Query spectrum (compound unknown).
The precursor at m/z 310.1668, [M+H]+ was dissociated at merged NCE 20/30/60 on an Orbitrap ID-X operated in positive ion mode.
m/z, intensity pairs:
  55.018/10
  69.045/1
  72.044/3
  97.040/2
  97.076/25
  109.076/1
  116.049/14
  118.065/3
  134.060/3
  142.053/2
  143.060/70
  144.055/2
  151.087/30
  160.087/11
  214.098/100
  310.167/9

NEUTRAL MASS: 309.1590
PRECURSOR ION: C17H20N5O+
FRAGMENTS: 214.098 C12H12N3O+, 151.087 C8H11N2O+, 143.060 C9H7N2+
FORMULA: C17H19N5O
RDBE: 11
GROUPS: amide, benzene ring, indole, pyrazole
SMILES: Cc1cc(C)n(CCC(=O)NN=Cc2c[nH]c3ccccc23)n1
NAME: 3-(3,5-dimethyl-1H-pyrazol-1-yl)-N'-(1H-indol-3-ylmethylene)propanohydrazide
